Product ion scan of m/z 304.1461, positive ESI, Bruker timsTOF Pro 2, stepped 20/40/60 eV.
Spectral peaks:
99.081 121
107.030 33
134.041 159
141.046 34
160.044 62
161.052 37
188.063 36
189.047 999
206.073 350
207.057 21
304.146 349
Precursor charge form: [M+H]+. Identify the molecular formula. C16H18FN3O2. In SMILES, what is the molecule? CC1(NC(=O)c2ccn(-c3ccc(F)cc3)n2)CCCOC1.
